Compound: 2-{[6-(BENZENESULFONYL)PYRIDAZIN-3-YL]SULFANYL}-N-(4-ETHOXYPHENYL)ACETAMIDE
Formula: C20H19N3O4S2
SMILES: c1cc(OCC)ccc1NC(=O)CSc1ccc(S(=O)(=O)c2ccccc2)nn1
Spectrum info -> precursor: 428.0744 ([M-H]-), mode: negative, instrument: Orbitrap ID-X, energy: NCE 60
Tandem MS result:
250.9953 5, 172.0379 11, 141.0007 100, 118.0290 9, 93.0339 6, 63.9618 16
